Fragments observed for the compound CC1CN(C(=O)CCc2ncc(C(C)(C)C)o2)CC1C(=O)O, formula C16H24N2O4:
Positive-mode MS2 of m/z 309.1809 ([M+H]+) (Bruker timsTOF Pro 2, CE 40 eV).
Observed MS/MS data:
79.054 27 C6H7+
81.070 100 C6H9+
98.097 28 C6H12N+
100.039 46 C4H6NO2+
134.097 29 C9H12N+
135.081 12 C9H11O+
162.092 22 C10H12NO+
180.102 50 C10H14NO2+
CCS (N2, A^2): 180.2
